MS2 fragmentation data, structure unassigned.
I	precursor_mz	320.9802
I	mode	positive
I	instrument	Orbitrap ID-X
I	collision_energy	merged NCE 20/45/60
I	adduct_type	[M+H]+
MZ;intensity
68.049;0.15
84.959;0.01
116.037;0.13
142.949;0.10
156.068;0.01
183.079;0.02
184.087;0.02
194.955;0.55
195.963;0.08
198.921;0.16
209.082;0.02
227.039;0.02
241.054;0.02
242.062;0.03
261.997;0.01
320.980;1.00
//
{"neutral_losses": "Br (a bromine radical) to 242.062", "formula": "C12H9BrN4S", "smiles": "Brc1ccc(-c2nn3c(C4CC4)nnc3s2)cc1"}
